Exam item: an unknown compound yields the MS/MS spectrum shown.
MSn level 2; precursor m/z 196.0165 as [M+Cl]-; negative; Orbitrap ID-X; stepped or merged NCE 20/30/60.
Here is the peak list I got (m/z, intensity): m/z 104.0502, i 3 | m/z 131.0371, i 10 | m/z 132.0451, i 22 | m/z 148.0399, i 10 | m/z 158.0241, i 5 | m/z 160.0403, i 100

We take [M+Cl]-, so the intact neutral weighs 196.0165 - 34.9694 = 161.0471 Da.
How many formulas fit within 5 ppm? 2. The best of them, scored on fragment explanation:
C4H8ClN5 +1.7 ppm, 0%
C9H7NO2 -3.6 ppm, 97%
Peak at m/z 132.0451: consistent with C8H6NO- from C9H7NO2, impossible for C4H8ClN5.
Since C9H7NO2 explains more fragment intensity than any rival, it was chosen (-3.6 ppm, RDBE 7).
Main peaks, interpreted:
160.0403 C9H6NO2-, loss of hydrogen chloride (ClH)
132.0451 C8H6NO-, loss of CHClO
131.0371 C8H5NO-, loss of CH2ClO
104.0502 C7H6N-, loss of C2HClO2
Substructures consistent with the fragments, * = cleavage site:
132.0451 *c1c[nH]c2cccc(O)c12
131.0371 *c1c[nH]c2cccc(O)c12
Best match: 4-hydroxy-1H-indole-3-carbaldehyde (C9H7NO2), SMILES O=Cc1c[nH]c2cccc(O)c12
Natural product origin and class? Alkaloids > Tryptophan alkaloids
Known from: Arabidopsis thaliana
